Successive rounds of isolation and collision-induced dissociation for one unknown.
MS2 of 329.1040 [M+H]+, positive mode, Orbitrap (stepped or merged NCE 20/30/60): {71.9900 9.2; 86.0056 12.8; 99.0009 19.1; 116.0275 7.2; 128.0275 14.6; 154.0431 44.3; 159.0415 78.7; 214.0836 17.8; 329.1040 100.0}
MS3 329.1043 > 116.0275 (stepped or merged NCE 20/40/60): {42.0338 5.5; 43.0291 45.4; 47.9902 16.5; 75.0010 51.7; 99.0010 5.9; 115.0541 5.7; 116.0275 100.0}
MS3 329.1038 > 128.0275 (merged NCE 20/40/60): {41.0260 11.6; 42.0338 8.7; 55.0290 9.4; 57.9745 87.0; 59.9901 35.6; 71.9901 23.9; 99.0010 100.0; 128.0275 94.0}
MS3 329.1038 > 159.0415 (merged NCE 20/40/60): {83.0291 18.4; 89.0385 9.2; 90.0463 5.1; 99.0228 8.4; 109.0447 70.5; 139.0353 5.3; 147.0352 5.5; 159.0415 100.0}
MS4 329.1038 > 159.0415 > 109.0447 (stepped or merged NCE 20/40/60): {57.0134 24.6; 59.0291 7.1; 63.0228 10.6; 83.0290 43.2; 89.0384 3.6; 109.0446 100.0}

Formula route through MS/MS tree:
C14H16F3N4S+ -(C11H10F3N)-> C3H6N3S+
C14H16F3N4S+ -(C10H10F3N)-> C4H6N3S+
C14H16F3N4S+ -(C6H10N4S)-> C8H6F3+ -(CF2)-> C7H6F+
formula	C14H15F3N4S
smiles	Cc1nnc(N2CC(NCc3cccc(C(F)(F)F)c3)C2)s1
